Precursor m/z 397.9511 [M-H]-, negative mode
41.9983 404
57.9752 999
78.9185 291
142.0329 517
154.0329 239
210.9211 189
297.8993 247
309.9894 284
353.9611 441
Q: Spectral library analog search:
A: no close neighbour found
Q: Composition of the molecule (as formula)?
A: C15H14BrNO3S2
Q: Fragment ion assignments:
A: 353.9611 C14H13BrNOS2-; 142.0329 C6H8NOS-; 78.9185 Br-; 57.9752 CNS-; 41.9983 CNO-
Q: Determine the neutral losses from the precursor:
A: CO2 (carbon dioxide) to 353.9611
Q: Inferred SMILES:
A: CC(C)C(C(=O)O)N1C(=O)C(=Cc2ccc(Br)cc2)SC1=S
Q: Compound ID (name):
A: BH3I-1
Q: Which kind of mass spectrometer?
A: Orbitrap ID-X, MSn scans merged into one pseudo-MS2
Q: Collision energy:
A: merged NCE 15/20/40/60
